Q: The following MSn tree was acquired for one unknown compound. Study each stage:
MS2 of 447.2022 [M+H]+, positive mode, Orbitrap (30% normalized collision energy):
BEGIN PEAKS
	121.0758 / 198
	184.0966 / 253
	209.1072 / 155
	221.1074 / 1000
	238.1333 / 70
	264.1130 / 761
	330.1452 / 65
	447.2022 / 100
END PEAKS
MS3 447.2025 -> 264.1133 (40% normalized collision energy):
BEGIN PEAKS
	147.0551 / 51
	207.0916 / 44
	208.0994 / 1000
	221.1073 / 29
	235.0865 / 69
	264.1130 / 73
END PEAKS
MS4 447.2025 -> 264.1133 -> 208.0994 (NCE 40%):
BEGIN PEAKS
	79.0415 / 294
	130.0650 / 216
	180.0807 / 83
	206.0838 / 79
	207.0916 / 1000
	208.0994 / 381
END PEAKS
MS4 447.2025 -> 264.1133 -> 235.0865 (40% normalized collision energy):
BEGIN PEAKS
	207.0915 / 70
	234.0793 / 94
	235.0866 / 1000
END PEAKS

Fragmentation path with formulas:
C25H27N4O4+ -(C9H13NO3)-> C16H14N3O+ -(C2H2NO)-> C14H12N2+
C25H27N4O4+ -(C9H13NO3)-> C16H14N3O+ -(CH3N)-> C15H11N2O+
FORMULA: C25H26N4O4
SMILES: COc1cc(NC(=O)NCC(c2cccnc2)c2c[nH]c3ccccc23)cc(OC)c1OC
NAME: 1-[2-(1H-INDOL-3-YL)-2-(PYRIDIN-3-YL)ETHYL]-3-(3,4,5-TRIMETHOXYPHENYL)UREA
